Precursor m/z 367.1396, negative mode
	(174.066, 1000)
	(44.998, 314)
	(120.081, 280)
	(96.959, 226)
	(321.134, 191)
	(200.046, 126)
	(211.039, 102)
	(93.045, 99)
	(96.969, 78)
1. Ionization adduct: [M+HCOO]-
2. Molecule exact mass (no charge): 322.1430
3. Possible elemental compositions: C11H23N4O5P (+2.5 ppm), C16H17F3N4 (+2.7 ppm), C18H26OS2 (-3.4 ppm), C10H19FN6O5 (+4.0 ppm), C18H18N4O2 (-4.9 ppm); 20 CHNOPSFCl formulas within 5 ppm
4. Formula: C18H18N4O2
5. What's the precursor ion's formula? C19H19N4O4-
6. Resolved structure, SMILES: c1ccc(NC(=O)Nc2c(C)nc3ccccn3c2=O)c(C)c1C
7. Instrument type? Orbitrap ID-X
8. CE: merged NCE 15/20/60
